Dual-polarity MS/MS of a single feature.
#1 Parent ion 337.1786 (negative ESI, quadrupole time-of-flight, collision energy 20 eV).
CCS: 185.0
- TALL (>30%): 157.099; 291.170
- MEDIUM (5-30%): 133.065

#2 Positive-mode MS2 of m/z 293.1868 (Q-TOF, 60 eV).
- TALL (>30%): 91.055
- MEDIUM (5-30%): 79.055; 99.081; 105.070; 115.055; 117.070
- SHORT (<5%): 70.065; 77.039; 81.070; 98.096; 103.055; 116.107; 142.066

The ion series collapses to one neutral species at 292.1804 from 337.1786 as [M+HCOO]-; 292.1795 from 293.1868 as [M+H]+.
1. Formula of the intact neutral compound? C16H24N2O3
2. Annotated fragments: from the [M+HCOO]- precursor, 291.170 C16H23N2O3-, 157.099 C7H13N2O2-, 133.065 C9H9O-
3. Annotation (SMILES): CC(NC(=O)NC(CO)Cc1ccccc1)C1CCCO1
